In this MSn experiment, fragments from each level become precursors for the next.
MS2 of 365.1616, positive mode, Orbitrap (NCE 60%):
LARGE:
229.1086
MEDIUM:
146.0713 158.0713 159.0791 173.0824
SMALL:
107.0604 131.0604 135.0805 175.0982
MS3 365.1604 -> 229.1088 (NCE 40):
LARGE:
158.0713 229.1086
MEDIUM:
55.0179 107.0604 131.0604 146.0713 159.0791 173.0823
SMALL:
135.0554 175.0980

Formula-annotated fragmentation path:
C20H21N4O3+ -(C8H8O2)-> C12H13N4O+
1. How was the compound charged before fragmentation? [M+H]+
2. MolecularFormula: C20H20N4O3
3. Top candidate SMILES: COc1ccc2c(c1)CC(C(=O)NCc1ccnc(-n3ccnc3)c1)CO2
